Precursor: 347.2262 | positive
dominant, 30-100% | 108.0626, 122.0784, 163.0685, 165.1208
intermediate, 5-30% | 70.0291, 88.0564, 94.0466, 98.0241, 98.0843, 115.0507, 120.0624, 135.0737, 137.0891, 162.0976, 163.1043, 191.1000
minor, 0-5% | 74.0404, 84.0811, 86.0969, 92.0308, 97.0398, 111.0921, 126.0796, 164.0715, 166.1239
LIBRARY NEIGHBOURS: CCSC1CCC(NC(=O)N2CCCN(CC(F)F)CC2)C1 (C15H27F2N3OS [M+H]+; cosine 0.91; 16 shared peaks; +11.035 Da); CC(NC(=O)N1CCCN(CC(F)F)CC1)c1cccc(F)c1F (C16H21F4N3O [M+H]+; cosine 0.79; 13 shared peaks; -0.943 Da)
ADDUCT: [M+H]+
NEUTRAL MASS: 346.2180
FORMULA: C16H28F2N4O2
PRECURSOR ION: C16H29F2N4O2+
RDBE: 4
SMILES: C1CCCC1NC(=O)CCNC(=O)N1CCCN(CC(F)F)CC1
INSTRUMENT: Bruker timsTOF Pro 2
COLLISION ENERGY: 60 eV
CCS: 179.1
